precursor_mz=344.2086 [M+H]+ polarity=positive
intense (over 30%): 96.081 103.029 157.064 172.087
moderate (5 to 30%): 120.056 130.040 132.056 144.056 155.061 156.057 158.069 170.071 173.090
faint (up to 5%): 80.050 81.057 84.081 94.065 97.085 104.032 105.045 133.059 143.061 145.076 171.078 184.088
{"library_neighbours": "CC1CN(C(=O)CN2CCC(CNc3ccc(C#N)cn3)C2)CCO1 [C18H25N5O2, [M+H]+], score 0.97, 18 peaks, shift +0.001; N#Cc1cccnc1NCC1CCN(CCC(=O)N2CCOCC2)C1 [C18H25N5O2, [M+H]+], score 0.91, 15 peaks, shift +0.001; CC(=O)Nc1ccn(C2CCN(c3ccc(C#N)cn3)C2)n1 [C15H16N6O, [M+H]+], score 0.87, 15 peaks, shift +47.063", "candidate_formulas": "C18H25N5O2 (+1.5 ppm), C18H33NOS2 (+2.8 ppm), C17H30ClN3O2 (-3.9 ppm), C17H29NO6 (+5.3 ppm); 29 CHNOPSFCl formulas within 10 ppm", "formula": "C18H25N5O2", "precursor_ion": "C18H26N5O2+", "smiles": "N#Cc1ccc(NCC2CCN(CCC(=O)N3CCOCC3)C2)nc1", "instrument": "Bruker timsTOF Pro 2", "collision_energy": "60 eV", "ccs": "181.8"}
